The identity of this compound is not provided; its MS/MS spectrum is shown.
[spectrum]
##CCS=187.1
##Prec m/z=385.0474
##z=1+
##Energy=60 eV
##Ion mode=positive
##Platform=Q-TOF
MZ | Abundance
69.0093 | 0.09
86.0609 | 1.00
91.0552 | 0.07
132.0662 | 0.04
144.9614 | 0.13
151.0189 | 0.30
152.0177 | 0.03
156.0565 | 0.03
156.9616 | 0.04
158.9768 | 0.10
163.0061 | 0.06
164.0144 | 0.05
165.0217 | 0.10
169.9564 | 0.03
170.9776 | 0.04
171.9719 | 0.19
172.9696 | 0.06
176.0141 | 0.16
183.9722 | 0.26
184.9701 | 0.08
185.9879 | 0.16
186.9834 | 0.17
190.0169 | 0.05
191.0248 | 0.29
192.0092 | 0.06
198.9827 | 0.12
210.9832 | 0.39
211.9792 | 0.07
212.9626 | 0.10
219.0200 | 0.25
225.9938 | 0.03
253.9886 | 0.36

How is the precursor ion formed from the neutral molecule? [M+H]+
Enter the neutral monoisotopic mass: 384.0392
Precursor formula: C15H15Cl2N4O4+
Which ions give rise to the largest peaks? 253.9886 C10H6Cl2N3O+, 210.9832 C9H5Cl2N2+, 86.0609 C4H8NO+
Which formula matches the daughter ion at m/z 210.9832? C9H5Cl2N2+
Single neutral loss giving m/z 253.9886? C5H9NO3
What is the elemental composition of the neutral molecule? C15H14Cl2N4O4
In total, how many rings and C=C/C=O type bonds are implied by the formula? 10
Groups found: carboxylic acid; urea; benzene ring; morpholine; pyrazole; aryl chloride
Connectivity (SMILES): c1(NC(=O)N2CCOC(C(=O)O)C2)ccn(-c2ccc(Cl)cc2Cl)n1
What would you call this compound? 4-{[1-(2,4-dichlorophenyl)-1H-pyrazol-3-yl]carbamoyl}morpholine-2-carboxylic acid
